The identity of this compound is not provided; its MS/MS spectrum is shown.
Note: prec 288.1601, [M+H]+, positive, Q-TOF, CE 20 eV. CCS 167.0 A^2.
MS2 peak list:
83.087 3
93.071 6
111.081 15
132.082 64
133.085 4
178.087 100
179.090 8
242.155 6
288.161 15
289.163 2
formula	C17H21NO3
smiles	O=C(O)C1CCN(C(=O)CCC2CCC2)c2ccccc21
